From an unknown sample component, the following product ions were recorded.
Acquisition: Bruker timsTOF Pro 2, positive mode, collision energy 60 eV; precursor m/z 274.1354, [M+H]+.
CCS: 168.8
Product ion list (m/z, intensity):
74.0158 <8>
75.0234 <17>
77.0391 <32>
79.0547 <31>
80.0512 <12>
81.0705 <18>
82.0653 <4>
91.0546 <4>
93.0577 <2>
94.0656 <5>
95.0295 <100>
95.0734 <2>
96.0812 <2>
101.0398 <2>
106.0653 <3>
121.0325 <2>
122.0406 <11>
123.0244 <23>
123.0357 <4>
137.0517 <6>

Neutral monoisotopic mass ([M+H]+): 274.1354 - 1.0073 = 273.1281 Da
Formula: C15H16FN3O, +1.4 ppm, RDBE 9 (one of 16 candidates at 10 ppm).
What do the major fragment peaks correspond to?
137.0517 C7H6FN2+, loss of C8H11NO
95.0295 C6H4F+, loss of C9H13N3O
94.0656 C6H8N+, loss of C9H9FN2O
91.0546 C7H7+, loss of C8H10FN3O
82.0653 C5H8N+, loss of C10H9FN2O
81.0705 C6H9+, loss of C9H8FN3O
79.0547 C6H7+, loss of C9H10FN3O
77.0391 C6H5+, loss of C9H12FN3O; phenyl
75.0234 C6H3+, loss of C9H14FN3O
Substructures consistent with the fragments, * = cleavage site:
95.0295 *c1cccc(F)c1
94.0656 *CC1(*)CCNCC1
82.0653 *C1(*)CCNCC1
79.0547 *c1cccc(*)c1
Matched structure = 1-[5-(3-fluorophenyl)-1,3,4-oxadiazol-2-yl]-6-azaspiro[2.5]octane, C15H16FN3O, Fc1cccc(-c2nnc(C3CC34CCNCC4)o2)c1
